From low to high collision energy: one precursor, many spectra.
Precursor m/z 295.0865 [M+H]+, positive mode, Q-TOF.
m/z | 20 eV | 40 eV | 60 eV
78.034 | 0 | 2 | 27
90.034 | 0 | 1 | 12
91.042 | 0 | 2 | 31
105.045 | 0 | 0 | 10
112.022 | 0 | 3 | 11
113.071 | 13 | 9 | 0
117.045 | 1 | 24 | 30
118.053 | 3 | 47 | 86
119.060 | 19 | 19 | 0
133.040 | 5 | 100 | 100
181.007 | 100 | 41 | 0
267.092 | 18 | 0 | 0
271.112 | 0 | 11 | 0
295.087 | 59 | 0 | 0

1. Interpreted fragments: 267.092 C11H15N4O2S+; 181.007 C7H5N2O2S+; 119.060 C7H7N2+; 118.053 C7H6N2+; 117.045 C7H5N2+; 113.071 C5H9N2O+; 78.034 C5H4N+
2. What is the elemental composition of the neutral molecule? C12H14N4O3S
3. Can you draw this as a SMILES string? CC1CN(S(=O)(=O)c2c[nH]c3ncccc23)CC(=O)N1
